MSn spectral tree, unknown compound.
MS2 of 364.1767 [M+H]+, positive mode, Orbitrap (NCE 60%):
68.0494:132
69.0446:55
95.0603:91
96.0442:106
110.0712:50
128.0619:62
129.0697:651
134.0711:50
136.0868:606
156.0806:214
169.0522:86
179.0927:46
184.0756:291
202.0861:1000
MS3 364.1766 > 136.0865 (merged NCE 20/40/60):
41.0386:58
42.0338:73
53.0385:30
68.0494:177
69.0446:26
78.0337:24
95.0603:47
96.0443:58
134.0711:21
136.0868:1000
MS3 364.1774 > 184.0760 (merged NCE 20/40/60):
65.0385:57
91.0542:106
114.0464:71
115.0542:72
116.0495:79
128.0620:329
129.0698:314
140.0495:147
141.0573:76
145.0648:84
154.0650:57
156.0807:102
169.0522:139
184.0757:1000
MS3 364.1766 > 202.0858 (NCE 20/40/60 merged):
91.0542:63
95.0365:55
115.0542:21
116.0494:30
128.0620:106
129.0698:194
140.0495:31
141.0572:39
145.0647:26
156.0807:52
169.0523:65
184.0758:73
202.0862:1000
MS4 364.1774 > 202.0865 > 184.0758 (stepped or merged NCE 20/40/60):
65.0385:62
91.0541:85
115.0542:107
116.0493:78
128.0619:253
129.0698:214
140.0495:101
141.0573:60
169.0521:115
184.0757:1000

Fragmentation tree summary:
C20H22N5O2+ -(C13H12N2O2)-> C7H10N3+
C20H22N5O2+ -(C8H12N4O)-> C12H10NO+
Empirical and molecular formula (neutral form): C20H21N5O2. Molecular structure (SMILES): Cc1cccc(Oc2ccc(C(=O)NC3CCc4nnc(C)n4C3)nc2)c1.
